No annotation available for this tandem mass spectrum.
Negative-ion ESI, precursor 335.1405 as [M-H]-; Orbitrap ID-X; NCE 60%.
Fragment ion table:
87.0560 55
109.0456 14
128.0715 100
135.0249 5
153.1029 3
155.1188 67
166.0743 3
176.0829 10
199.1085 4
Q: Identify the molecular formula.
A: C17H21FN2O4
Q: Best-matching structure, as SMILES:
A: CN(CC(=O)N1CCCC(C(=O)O)C1)C(=O)Cc1ccccc1F
